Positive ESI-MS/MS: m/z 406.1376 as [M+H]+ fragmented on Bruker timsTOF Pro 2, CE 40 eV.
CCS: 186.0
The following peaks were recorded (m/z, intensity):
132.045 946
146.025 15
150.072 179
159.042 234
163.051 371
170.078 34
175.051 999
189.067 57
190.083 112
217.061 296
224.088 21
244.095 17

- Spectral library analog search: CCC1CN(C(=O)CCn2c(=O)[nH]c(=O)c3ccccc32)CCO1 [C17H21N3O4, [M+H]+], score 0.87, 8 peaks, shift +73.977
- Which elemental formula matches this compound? C20H18F3N3O3
- Which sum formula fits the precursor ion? C20H19F3N3O3+
- Major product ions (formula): 217.061 C11H9N2O3+; 190.083 C9H11F3N+; 159.042 C8H6F3+
- Structural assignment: CN(Cc1ccccc1C(F)(F)F)C(=O)CCn1c(=O)[nH]c(=O)c2ccccc21
